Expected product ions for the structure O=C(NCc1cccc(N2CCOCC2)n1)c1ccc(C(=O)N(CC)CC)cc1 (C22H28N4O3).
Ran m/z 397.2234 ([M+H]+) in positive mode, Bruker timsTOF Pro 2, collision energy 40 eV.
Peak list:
105.034 = 0.08; 105.070 = 0.03; 133.076 = 0.02; 148.113 = 0.03; 176.106 = 0.03
177.103 = 0.21; 204.103 = 1.00; 397.225 = 0.07
